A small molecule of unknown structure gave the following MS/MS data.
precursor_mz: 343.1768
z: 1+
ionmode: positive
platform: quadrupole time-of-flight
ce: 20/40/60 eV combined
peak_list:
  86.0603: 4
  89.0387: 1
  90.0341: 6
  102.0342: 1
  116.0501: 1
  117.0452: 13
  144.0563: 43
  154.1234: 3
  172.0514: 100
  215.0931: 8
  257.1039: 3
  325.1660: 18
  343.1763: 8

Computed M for [M+H]+: 343.1768 - 1.0073 = 342.1695
Got 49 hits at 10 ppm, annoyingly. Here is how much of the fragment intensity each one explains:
C18H22N4O3 +1.0 ppm, 100%
C15H23FN4O4 -2.4 ppm, 95%
C16H27N2O4P -3.9 ppm, 100%
C12H23N8O2P +4.0 ppm, 96%
C11H19FN10O2 +5.5 ppm, 96%
Fragment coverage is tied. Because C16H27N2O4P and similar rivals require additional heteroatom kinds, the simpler C18H22N4O3 is chosen (+1.0 ppm; RDBE 10).
So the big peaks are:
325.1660 C18H21N4O2+, loss of water (H2O)
215.0931 C11H11N4O+, loss of C7H12O2
172.0514 C9H6N3O+, loss of C9H17NO2
144.0563 C8H6N3+, loss of C10H17NO3
90.0341 C6H4N+, loss of C12H19N3O3
86.0603 C4H8NO+, loss of C14H15N3O2
Cleavage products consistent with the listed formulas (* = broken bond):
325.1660 *C1CCCC1C1COCCN1C(=O)c1ccc(-c2ncn[nH]2)cc1
215.0931 *CCN(*)C(=O)c1ccc(-c2ncn[nH]2)cc1
172.0514 *C(=O)c1ccc(-c2ncn[nH]2)cc1
144.0563 *c1ccc(-c2ncn[nH]2)cc1
Formula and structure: C18H22N4O3; c1n[nH]c(-c2ccc(C(=O)N3CCOCC3C3CCCC3O)cc2)n1
